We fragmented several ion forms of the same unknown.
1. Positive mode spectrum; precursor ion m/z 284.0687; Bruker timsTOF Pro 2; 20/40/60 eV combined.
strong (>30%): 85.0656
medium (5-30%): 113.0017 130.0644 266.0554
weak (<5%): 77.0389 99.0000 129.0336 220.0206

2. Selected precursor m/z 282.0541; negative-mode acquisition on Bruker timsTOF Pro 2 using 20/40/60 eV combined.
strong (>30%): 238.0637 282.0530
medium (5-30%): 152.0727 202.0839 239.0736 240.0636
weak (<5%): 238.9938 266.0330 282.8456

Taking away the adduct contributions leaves 283.0614 from 284.0687 as [M+H]+, 283.0614 from 282.0541 as [M-H]-.
Neutral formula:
C13H14ClNO4
Can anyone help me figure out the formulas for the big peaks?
from the [M+H]+ precursor, 266.0554 C13H13ClNO3+; 85.0656 C5H9O+; 77.0389 C6H5+
What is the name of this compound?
2-chloro-5-(oxane-2-amido)benzoic acid
Top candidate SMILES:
O=C(O)c1cc(NC(=O)C2CCCCO2)ccc1Cl
